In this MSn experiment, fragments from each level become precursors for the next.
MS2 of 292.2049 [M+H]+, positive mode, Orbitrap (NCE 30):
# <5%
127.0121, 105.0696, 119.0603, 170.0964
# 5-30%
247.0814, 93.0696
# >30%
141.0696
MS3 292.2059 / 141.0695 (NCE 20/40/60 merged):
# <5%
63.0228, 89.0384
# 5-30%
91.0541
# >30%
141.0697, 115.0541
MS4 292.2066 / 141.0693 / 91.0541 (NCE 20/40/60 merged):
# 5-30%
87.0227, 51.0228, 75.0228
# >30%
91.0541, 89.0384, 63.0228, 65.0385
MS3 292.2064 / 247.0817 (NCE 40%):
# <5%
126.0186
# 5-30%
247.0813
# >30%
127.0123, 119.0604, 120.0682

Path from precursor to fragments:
C21H26N+, minus C10H17N gives C11H9+, minus C4H2 gives C7H7+
formula	C21H25N
class	Benzenoids > Naphthalenes
smiles	c1cccc2c(CN(C)CC=CC#CC(C)(C)C)cccc12
name	terbinafine
